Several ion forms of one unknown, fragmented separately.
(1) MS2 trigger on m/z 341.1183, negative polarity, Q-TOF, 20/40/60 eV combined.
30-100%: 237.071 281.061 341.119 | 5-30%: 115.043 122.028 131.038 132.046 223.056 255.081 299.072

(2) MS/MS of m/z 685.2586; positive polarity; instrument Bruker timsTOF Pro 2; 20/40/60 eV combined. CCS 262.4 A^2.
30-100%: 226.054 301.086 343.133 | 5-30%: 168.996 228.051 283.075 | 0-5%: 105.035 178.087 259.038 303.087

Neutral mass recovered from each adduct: 342.1256 from 341.1183 as [M-H]-, 342.1257 from 685.2586 as [2M+H]+.
{"formula": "C15H22N2O5S", "fragments": "from the [M-H]- precursor, 281.061 C12H13N2O4S-; 255.081 C11H15N2O3S-; 237.071 C11H13N2O2S-; 223.056 C10H11N2O2S-; 122.028 C3H8NO2S-", "smiles": "CC(C)NS(=O)(=O)c1cccc(C(=O)NCC(=O)OC(C)C)c1"}
